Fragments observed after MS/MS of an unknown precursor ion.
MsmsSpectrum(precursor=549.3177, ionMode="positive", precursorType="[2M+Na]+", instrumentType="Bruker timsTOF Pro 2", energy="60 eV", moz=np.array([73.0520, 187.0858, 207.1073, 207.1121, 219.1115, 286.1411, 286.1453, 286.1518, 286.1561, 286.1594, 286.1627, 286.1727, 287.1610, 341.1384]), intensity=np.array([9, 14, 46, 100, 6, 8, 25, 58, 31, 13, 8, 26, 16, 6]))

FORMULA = C14H21N3O2
GROUPS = amide; lactam
SMILES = CC(CC(=O)NCc1ccc[nH]1)N1CCCCC1=O
